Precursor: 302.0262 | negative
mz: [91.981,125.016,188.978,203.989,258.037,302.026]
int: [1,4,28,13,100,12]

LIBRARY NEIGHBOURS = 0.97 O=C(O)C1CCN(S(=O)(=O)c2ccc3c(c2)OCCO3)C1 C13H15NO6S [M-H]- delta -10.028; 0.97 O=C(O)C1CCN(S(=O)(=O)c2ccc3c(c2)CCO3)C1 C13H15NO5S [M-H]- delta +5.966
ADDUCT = [M-H]-
NEUTRAL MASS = 303.0332
FORMULA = C12H14ClNO4S
PRECURSOR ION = C12H13ClNO4S-
FRAGMENTS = 258.037 C11H13ClNO2S-, 203.989 C7H7ClNO2S-, 188.978 C7H6ClO2S-, 125.016 C7H6Cl-
SMILES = Cc1c(Cl)cccc1S(=O)(=O)N1CCC(C(=O)O)C1
INSTRUMENT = Bruker timsTOF Pro 2
COLLISION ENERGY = stepped 20/40/60 eV
CCS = 175.0
